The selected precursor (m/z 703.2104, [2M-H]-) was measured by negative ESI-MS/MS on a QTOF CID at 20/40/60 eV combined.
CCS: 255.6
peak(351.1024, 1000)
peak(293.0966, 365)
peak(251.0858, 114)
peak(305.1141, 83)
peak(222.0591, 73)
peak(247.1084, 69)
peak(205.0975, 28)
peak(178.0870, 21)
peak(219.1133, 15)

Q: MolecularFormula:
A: C16H20N2O5S
Q: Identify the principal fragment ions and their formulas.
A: 305.1141 C15H17N2O5-; 293.0966 C14H17N2O3S-; 251.0858 C12H15N2O2S-
Q: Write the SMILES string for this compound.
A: CC(=O)N1CSCC1C(=O)NCCc1ccc(OCC(=O)O)cc1
Q: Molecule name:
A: 2-(4-{2-[(3-acetyl-1,3-thiazolidin-4-yl)formamido]ethyl}phenoxy)acetic acid
